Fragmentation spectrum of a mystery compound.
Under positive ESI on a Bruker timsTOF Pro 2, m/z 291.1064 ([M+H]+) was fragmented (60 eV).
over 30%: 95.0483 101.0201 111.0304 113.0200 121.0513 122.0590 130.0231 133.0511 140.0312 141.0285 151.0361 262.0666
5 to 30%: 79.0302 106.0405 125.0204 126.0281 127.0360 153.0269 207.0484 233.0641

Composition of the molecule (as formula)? C14H12F2N4O. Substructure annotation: benzene ring, pyrimidine, aryl fluoride. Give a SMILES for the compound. c1(Oc2cc(CCC)nc3ncnn23)cc(F)ccc1F. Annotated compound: 7-(2,5-difluorophenoxy)-5-propyl-[1,2,4]triazolo[1,5-a]pyrimidine.
